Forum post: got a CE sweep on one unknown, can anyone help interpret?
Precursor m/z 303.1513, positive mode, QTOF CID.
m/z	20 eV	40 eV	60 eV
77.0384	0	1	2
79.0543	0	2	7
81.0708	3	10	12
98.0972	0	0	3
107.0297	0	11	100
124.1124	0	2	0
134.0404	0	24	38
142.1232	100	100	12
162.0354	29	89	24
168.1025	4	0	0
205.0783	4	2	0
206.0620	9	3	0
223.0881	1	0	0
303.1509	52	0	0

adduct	[M+H]+
formula	C17H19FN2O2
smiles	O=C(c1cc2c(F)cccc2[nH]1)N1CCOC2CCCCC21
